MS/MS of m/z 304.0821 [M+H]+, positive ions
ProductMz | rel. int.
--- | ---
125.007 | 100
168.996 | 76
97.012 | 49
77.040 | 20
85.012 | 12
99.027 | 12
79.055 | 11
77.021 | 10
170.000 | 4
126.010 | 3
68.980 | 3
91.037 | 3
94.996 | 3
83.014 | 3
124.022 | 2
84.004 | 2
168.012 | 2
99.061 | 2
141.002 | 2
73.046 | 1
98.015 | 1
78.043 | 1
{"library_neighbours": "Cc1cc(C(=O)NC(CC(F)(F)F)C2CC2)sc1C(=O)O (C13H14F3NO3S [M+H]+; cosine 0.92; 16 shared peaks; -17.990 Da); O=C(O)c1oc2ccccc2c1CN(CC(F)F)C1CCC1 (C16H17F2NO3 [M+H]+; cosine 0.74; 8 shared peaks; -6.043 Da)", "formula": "C13H15F2NO3S", "smiles": "C=CCC(C)(NC(=O)c1cc(C)c(C(=O)O)s1)C(F)F", "name": "5-[(1,1-difluoro-2-methylpent-4-en-2-yl)carbamoyl]-3-methylthiophene-2-carboxylic acid", "instrument": "Bruker timsTOF Pro 2", "collision_energy": "60 eV", "ccs": "164.6"}
